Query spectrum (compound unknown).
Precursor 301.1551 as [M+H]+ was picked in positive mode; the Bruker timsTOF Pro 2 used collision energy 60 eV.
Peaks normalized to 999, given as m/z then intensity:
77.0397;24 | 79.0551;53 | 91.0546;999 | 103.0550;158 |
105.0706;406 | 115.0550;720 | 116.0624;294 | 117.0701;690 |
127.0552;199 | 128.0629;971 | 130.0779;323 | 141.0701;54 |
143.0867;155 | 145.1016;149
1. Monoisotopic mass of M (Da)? 300.1474
2. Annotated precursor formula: C17H21N2O3+
3. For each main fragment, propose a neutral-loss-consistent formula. 128.0629 C10H8+, 115.0550 C9H7+, 91.0546 C7H7+
4. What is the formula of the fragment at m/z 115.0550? C9H7+
5. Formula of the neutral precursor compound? C17H20N2O3
6. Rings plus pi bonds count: 9
7. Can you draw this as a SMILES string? CC(C)N1C(=O)C(=O)N(CC2CCc3ccccc3C2)C1=O
